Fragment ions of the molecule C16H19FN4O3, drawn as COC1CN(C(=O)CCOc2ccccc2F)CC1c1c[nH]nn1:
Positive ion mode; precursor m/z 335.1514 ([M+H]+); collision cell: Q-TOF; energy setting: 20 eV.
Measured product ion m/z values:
80.050, 107 | 82.065, 24 | 92.050, 67 | 109.076, 380 | 112.076, 269 | 124.076, 248 | 125.040, 33 | 137.083, 50 | 141.103, 44 | 163.087, 26 | 167.051, 65 | 169.109, 791 | 208.078, 27 | 223.119, 150 | 257.110, 23 | 275.119, 79 | 307.145, 37 | 335.152, 999
